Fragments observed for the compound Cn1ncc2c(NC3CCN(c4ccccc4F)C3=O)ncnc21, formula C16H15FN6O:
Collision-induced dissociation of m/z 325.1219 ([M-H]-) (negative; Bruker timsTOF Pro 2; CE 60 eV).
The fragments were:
[(174.0793 167); (174.0763 87) C8H8N5-; (147.0683 218); (147.0657 1000) C7H7N4-; (136.0550 110) C8H7FN-; (132.0462 113); (132.0339 115); (110.0399 69) C6H5FN-; (106.0396 73); (90.0362 119); (90.0343 116) C6H4N-]
CCS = 179.7
